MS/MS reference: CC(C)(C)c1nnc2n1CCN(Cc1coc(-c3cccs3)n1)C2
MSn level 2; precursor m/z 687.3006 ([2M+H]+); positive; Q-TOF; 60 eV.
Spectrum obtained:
m_z = [109.0117, 136.0226, 164.0176, 166.0322, 179.1295, 180.1379, 344.1545];
RelativeIntensity = [5.1, 7.1, 20.9, 3.2, 25.3, 31.4, 100.0];
assignment = ["", "C7H6NS+", "C8H6NOS+", "C8H8NOS+", "C9H15N4+", "", "C17H22N5OS+"]
Ion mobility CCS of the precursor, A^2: 255.9
